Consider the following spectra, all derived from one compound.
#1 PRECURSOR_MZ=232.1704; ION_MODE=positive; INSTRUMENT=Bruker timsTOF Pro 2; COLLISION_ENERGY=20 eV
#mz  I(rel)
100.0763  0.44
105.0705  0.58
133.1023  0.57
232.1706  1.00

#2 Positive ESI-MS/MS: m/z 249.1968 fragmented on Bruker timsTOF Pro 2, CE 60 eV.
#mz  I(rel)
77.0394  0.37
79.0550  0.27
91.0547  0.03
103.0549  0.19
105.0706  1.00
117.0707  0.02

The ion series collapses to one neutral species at 248.1897 from 232.1704 as [M+H-NH3]+; 248.1895 from 249.1968 as [M+H]+.
Assigned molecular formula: C15H24N2O
Give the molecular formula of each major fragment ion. from the [M+H]+ precursor, 105.0706 C8H9+, 103.0549 C8H7+, 79.0550 C6H7+, 77.0394 C6H5+
Q: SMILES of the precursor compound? Cc1ccc(CC(C)N(C)C(=O)CCCN)cc1
